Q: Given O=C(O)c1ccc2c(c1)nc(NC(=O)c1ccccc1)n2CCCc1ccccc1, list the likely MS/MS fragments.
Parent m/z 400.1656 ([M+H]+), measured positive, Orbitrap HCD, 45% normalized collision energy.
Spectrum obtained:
**abundant, above 30% of base peak** 105.0330 [C7H5O+]
**less abundant, 5-30%** 95.0486, 278.1289 [C17H16N3O+]
**low abundance, below 5%** 91.0538 [C7H7+]
